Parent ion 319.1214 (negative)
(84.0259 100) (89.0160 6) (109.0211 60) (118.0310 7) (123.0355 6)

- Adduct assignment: [M-H]-
- Best-fit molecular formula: C15H17FN4O3
- Best-matching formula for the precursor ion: C15H16FN4O3-
- Assign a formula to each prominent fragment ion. 123.0355 C6H4FN2-, 109.0211 C5H2FN2-, 84.0259 C4H3FN-
- Inferred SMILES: CC1CN(C(=O)c2cc(F)c[nH]2)CC(c2nc(C3CC3)no2)O1
- Instrument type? Bruker timsTOF Pro 2
- CE: 60 eV
- CCS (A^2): 182.4
